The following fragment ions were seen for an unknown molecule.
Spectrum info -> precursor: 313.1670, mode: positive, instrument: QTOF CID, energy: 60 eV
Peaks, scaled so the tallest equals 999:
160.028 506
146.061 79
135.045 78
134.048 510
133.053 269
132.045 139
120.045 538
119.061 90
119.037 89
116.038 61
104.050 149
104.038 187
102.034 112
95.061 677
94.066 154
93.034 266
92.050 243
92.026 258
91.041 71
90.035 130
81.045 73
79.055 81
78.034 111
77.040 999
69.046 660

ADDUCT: [M+H]+
FRAGMENTS: 134.048 C7H6N2O+; 120.045 C7H6NO+; 95.061 C5H7N2+; 77.040 C6H5+; 69.046 C3H5N2+
FORMULA: C17H20N4O2
SMILES: COc1ccccc1-c1noc(C(CC(C)C)n2ccnc2)n1
